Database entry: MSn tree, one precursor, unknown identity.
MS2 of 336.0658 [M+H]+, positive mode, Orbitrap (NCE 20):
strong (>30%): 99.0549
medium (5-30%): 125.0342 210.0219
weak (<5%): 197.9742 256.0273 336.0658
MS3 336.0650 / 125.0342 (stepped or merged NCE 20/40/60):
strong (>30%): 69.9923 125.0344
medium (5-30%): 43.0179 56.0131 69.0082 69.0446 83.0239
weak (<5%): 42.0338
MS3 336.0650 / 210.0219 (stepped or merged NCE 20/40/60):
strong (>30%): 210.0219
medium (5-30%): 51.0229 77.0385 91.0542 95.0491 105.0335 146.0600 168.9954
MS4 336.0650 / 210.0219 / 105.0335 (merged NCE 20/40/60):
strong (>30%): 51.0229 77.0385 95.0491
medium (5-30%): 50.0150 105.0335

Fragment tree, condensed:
C14H14N3O5S+, minus C9H9NO3S gives C5H5N2O2+
C14H14N3O5S+, minus C5H6N2O2 gives C9H8NO3S+
1. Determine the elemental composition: C14H13N3O5S
2. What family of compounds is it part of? Benzothiazines
3. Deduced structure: Cc1cc(NC(=O)C2=C(O)c3ccccc3S(=O)(=O)N2C)no1
4. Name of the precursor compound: isoxicam
